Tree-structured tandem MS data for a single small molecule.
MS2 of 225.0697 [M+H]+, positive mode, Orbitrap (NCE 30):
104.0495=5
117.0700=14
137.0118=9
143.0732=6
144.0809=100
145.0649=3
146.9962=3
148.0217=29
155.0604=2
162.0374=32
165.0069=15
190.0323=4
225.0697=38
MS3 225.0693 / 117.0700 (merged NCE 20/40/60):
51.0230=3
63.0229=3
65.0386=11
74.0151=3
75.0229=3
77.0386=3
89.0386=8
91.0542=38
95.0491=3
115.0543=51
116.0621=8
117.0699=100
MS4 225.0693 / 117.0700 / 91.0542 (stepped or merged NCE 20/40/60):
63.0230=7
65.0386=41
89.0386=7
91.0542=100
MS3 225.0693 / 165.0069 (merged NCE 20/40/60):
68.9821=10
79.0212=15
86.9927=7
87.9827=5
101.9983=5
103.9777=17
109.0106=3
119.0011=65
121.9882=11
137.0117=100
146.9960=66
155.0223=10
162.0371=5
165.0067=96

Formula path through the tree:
C10H13N2O2S+, minus CH4N2O2S gives C9H9+, minus C2H2 gives C7H7+
{"formula": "C10H12N2O2S", "smiles": "O=S1(=O)NC2CCCN2c2ccccc21"}
